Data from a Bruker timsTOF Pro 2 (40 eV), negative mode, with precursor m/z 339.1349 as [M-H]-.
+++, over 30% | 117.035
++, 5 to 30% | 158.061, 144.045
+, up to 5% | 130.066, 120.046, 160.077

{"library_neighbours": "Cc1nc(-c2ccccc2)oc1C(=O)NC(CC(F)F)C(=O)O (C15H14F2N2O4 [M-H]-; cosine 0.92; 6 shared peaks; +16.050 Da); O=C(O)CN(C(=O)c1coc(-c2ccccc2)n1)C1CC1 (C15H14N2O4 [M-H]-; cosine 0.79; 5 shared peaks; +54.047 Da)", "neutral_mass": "340.1423", "formula": "C19H20N2O4", "precursor_ion": "C19H19N2O4-", "groups": "carboxylic acid, amide, benzene ring, pyrrolidine", "smiles": "Cc1nc(-c2ccccc2)oc1C(=O)N1CC2CCCC2C1C(=O)O"}
